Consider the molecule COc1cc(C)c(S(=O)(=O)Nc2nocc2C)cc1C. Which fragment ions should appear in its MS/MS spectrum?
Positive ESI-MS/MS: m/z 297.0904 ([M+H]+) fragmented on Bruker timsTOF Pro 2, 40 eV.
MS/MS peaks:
135.081 (100), 136.089 (35), 105.071 (32), 121.066 (27), 91.055 (23), 103.055 (21), 151.076 (17), 120.058 (16), 79.055 (13), 77.040 (8), 188.095 (4), 119.050 (3)
